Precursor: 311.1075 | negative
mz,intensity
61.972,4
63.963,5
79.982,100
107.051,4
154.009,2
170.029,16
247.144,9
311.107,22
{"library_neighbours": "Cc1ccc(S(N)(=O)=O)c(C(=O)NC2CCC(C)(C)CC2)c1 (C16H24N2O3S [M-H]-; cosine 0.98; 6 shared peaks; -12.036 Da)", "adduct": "[M-H]-", "formula": "C14H20N2O4S", "groups": "amide; sulfonamide; benzene ring", "smiles": "Cc1ccc(S(N)(=O)=O)c(C(=O)NC2CCCOCC2)c1", "instrument": "Bruker timsTOF Pro 2", "collision_energy": "40 eV", "ccs": "181.3"}
